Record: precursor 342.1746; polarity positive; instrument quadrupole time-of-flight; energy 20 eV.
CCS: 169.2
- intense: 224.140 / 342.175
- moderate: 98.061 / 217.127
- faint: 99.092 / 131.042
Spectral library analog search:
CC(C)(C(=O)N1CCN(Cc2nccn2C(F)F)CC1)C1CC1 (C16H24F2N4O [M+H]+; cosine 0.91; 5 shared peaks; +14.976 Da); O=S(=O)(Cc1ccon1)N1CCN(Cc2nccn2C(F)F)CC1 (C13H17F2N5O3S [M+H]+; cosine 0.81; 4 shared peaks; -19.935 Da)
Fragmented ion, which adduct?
[M+H]+
How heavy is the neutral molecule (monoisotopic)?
341.1663
What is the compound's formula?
C15H21F2N5O2
Which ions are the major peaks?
224.140 C11H18N3O2+, 217.127 C9H15F2N4+, 98.061 C5H8NO+
Sum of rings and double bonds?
7
functional_groups:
amide, lactam, tertiary amine, piperazine, imidazole
Give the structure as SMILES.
C1(C(=O)N2CCN(Cc3nccn3C(F)F)CC2)CCC(=O)N1C
